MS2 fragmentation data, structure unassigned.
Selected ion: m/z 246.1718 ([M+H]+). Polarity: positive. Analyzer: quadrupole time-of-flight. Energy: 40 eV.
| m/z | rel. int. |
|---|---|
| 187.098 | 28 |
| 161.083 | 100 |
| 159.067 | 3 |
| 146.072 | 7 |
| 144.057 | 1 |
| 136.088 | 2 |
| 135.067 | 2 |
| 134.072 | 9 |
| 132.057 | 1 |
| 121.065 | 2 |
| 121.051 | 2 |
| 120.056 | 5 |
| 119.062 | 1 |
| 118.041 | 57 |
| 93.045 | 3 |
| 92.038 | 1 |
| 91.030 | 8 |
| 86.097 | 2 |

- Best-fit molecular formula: C13H19N5
- Propose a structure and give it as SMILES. C1CN(C(C)C)CCN1c1cc(C#N)nc(C)n1
- Proper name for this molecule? 2-methyl-6-[4-(propan-2-yl)piperazin-1-yl]pyrimidine-4-carbonitrile
